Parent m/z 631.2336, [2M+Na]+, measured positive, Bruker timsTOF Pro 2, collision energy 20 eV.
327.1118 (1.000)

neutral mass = 304.1223
formula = C16H17FN2O3
fragments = 327.1118 C16H17FN2NaO3+
